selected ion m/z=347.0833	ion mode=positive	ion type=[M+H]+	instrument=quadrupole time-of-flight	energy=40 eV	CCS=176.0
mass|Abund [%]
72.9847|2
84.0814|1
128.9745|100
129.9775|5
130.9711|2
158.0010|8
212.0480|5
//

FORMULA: C14H19ClN2O4S
SMILES: o1c(Cl)ccc1C(=O)N1CCC(S(=O)(=O)N2CCCC2)CC1
